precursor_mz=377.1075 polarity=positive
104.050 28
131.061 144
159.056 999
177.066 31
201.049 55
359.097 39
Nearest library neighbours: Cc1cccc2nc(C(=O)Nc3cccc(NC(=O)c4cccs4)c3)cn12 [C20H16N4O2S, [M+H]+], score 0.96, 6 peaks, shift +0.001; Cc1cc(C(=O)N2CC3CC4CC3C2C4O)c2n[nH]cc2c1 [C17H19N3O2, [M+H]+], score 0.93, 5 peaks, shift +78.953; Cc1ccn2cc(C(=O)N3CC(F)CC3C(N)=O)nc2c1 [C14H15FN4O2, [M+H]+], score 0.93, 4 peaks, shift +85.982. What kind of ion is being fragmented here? [M+H]+. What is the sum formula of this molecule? C20H16N4O2S. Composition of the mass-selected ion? C20H17N4O2S+. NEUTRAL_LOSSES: H2O (water) to 359.097. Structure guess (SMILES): Cc1ccn2cc(C(=O)Nc3cccc(NC(=O)c4cccs4)c3)nc2c1. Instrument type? Bruker timsTOF Pro 2. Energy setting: 40 eV. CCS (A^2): 187.2.
